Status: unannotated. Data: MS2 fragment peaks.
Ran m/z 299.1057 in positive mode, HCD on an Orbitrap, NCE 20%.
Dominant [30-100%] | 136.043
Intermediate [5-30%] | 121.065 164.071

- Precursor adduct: [M+H]+
- What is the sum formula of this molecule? C13H18N2O4S
- Write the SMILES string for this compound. O=C(NCCc1ccc(O)cc1)NC1CCS(=O)(=O)C1
